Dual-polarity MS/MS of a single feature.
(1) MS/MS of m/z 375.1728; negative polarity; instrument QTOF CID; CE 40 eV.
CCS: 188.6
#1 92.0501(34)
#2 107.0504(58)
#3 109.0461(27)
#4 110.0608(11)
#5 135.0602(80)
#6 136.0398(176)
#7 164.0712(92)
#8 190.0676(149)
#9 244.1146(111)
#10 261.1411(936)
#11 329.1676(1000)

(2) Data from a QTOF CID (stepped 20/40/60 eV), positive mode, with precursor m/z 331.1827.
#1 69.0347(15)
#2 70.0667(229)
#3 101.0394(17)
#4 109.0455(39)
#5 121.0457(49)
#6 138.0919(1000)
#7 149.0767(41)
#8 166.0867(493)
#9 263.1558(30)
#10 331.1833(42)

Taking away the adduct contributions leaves 330.1746 from 375.1728 as [M+HCOO]-, 330.1754 from 331.1827 as [M+H]+.
formula	C19H23FN2O2
fragments	from the [M+HCOO]- precursor, 329.1676 C19H22FN2O2-; 261.1411 C15H18FN2O-; 244.1146 C15H15FNO-; 190.0676 C11H9FNO-; 136.0398 C7H6NO2-
smiles	O=C(NCC1(c2ccc(F)cc2)CC1)C1CCCN1C(=O)C1CC1
